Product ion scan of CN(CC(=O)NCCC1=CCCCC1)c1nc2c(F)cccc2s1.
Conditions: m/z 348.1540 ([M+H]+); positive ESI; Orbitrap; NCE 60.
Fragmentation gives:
- DOMINANT (over 30%): 195.0384
- INTERMEDIATE (5 to 30%): 67.0539, 154.0116
- MINOR (up to 5%): 168.0275
